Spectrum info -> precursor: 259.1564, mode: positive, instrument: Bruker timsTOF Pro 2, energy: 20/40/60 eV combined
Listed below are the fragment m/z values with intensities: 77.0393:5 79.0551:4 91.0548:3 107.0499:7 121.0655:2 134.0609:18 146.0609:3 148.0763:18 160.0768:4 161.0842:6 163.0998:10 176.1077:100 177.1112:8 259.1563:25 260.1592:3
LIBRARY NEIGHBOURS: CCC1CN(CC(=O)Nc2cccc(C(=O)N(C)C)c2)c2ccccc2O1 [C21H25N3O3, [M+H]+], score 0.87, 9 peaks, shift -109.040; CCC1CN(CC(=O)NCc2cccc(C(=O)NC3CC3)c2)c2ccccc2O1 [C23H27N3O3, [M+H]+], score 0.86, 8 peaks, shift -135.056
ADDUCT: [M+H]+
NEUTRAL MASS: 258.1481
FORMULA: C14H18N4O
PRECURSOR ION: C14H19N4O+
FRAGMENTS: 176.1077 C11H14NO+; 148.0763 C9H10NO+; 134.0609 C8H8NO+
NAME: 2,7-dimethyl-4-[(1-methyl-1H-1,2,3-triazol-5-yl)methyl]-3,4-dihydro-2H-1,4-benzoxazine
SMILES: Cc1ccc2c(c1)OC(C)CN2Cc1cnnn1C
